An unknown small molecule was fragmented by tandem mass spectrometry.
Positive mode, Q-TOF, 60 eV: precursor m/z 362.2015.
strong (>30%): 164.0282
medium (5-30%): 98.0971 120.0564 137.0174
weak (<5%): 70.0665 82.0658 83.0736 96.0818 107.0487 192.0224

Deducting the [M+H]+ adduct from the precursor gives 362.2015 - 1.0073 = 361.1942 Da.
Of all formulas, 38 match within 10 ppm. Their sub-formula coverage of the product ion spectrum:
C18H27N5OS +1.6 ppm, 100%
C17H29ClFN3O2 +2.7 ppm, 100%
C16H29FN3O3P +3.2 ppm, 100%
C15H25F2N5O3 +4.6 ppm, 100%
C17H26F3N3O2 -9.7 ppm, 98%
While C18H27N5OS and C15H25F2N5O3 explain an equal share of the peaks, the assignment goes to C18H27N5OS (+1.6 ppm, RDBE 8).
Fragment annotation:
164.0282 C7H6N3S+, loss of C11H22N2O
98.0971 C6H12N+, loss of C12H16N4OS
70.0665 C4H8N+, loss of C14H20N4OS
Fragment-to-structure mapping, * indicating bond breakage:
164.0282 *c1cnc(-c2cnn(C)c2)s1
98.0971 *C1CCN(C)CC1
Taken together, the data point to CC(C)CN(C(=O)c1cnc(-c2cnn(C)c2)s1)C1CCN(C)CC1 (C18H27N5OS).
